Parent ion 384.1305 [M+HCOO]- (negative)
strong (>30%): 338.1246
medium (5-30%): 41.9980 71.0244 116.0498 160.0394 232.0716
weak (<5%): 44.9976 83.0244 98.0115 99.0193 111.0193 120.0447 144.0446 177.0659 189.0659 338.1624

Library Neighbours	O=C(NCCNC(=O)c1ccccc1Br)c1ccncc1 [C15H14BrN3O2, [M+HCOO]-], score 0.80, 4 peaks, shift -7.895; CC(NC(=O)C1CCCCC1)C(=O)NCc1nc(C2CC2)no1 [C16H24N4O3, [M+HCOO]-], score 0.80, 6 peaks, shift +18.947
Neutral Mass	339.1331
Formula	C17H17N5O3
Fragments	338.1246 C17H16N5O3-, 189.0659 C10H9N2O2-, 177.0659 C9H9N2O2-, 160.0394 C9H6NO2-, 116.0498 C8H6N-, 111.0193 C4H3N2O2-, 71.0244 C2H3N2O-, 41.9980 CNO-
Diagnostic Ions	41.9980 = cyanate
Groups	amide, benzene ring
Smiles	Cn1cccc1-c1noc(CNC(=O)CNC(=O)c2ccccc2)n1
Instrument	Orbitrap ID-X
Collision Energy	stepped or merged NCE 15/20/60
